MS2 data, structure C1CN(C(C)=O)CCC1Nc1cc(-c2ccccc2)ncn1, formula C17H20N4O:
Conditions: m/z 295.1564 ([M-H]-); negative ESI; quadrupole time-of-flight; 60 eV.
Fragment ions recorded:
[143.062, 15] "C9H7N2-"
[168.056, 8] "C10H6N3-"
[169.077, 41] "C11H9N2-"
[170.072, 100] "C10H8N3-"
[194.071, 3] "C12H8N3-"
[196.088, 26] "C12H10N3-"
Ion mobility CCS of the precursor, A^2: 178.4
